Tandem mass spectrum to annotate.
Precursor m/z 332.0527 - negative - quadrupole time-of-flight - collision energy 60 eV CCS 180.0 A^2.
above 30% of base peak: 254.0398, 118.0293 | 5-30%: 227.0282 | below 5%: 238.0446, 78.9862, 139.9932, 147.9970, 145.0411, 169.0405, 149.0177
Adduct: [M-H]-
Neutral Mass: 333.0606
Formula: C15H15N3O2S2
Groups: aniline nitrogen, benzene ring, thiophene, pyrimidine
Smiles: CC(Nc1ncnc2ccsc12)c1ccc(S(C)(=O)=O)cc1
